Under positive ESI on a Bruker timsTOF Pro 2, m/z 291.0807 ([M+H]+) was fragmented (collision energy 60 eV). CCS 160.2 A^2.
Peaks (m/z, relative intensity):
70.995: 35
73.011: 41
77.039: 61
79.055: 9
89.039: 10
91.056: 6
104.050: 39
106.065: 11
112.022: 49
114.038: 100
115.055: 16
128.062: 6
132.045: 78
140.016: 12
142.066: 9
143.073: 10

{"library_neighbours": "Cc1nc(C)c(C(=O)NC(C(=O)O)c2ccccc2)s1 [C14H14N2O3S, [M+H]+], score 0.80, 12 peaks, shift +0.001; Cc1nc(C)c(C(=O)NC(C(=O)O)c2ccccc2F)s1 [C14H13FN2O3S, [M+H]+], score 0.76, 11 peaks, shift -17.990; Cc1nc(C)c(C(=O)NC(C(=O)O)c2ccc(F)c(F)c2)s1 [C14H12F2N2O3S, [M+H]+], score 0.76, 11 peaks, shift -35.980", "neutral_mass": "290.0725", "formula": "C14H14N2O3S", "diagnostic_ions": "91.056 = benzyl/tropylium; 77.039 = phenyl", "smiles": "Cc1nc(C)c(C(=O)Nc2cccc(CC(=O)O)c2)s1"}
